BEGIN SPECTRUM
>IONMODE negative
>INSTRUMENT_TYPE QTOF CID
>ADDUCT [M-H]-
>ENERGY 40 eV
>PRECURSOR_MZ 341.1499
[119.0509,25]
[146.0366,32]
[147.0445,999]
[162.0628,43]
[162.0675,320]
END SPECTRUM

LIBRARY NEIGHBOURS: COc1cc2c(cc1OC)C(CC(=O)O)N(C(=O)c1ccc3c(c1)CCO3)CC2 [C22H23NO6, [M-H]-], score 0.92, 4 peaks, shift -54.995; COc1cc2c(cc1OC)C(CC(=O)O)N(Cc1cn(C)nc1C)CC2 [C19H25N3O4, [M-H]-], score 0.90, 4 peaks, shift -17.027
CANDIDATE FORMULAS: C19H22N2O4 (-2.3 ppm), C18H25F2O2P (+3.4 ppm), C19H28ClFS (-3.7 ppm); 56 CHNOPSFCl formulas within 10 ppm
FORMULA: C19H22N2O4
FRAGMENTS: 162.0675 C10H10O2-; 147.0445 C9H7O2-; 146.0366 C9H6O2-
SMILES: COc1cc2c(cc1OC)CCN(C(C(=O)O)c1cccnc1)CC2
NAME: 2-(7,8-dimethoxy-2,3,4,5-tetrahydro-1H-3-benzazepin-3-yl)-2-(pyridin-3-yl)acetic acid
